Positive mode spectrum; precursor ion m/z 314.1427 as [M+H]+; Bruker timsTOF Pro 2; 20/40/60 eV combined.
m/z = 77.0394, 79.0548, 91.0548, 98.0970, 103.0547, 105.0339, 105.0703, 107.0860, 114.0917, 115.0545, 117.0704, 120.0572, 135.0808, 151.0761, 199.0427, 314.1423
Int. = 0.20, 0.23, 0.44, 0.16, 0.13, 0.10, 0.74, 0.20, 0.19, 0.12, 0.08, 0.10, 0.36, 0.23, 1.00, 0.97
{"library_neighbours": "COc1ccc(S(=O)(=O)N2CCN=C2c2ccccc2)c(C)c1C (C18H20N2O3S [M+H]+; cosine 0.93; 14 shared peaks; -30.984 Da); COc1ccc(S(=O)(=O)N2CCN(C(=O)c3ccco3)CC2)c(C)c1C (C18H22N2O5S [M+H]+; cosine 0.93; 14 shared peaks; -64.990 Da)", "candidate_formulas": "C15H23NO4S (+2.1 ppm), C16H19N5S (-2.2 ppm), C13H20FN5OS (-5.9 ppm), C14H26Cl2FNO (-6.8 ppm), C19H15N5 (+8.6 ppm); 32 CHNOPSFCl formulas within 10 ppm", "formula": "C15H23NO4S", "smiles": "COc1ccc(S(=O)(=O)N2CC(C)C(CO)C2)c(C)c1C"}
